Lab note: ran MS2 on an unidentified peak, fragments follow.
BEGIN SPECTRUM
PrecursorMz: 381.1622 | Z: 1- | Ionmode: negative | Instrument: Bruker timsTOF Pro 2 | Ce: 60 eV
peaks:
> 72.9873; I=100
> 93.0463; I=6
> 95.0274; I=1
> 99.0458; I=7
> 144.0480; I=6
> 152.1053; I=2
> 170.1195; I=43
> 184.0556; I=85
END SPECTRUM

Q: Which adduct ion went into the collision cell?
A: [M-H]-
Q: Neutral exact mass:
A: 382.1675
Q: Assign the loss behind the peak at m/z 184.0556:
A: C10H15NO3
Q: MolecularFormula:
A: C17H26N4O4S
Q: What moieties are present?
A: carboxylic acid, urea
Q: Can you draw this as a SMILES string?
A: CC(NC(=O)Nc1nnc(C2CCOCC2)s1)C1CC(C(=O)O)C1(C)C
